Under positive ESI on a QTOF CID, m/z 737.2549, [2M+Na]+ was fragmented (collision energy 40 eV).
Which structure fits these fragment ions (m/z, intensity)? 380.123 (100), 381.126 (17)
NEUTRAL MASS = 357.1325
FORMULA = C18H19N3O5
FRAGMENTS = 380.123 C18H19N3NaO5+
